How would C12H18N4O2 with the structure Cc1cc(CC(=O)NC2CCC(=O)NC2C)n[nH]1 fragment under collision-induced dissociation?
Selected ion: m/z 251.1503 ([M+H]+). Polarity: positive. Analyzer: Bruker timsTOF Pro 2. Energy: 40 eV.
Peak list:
| m/z | rel. int. | ion |
|---|---|---|
| 84.0816 | 5 | C5H10N+ |
| 85.0659 | 2 | C5H9O+ |
| 95.0612 | 100 | C5H7N2+ |
| 112.0765 | 26 | C6H10NO+ |
| 123.0563 | 25 | C6H7N2O+ |
